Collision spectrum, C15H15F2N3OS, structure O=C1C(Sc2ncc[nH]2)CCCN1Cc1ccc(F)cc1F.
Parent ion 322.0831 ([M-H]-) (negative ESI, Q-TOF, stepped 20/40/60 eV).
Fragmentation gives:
over 30%: m/z 97.9950, 99.0023, 322.0829
5 to 30%: m/z 70.9837, 96.9863
up to 5%: m/z 71.9916
CCS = 167.4
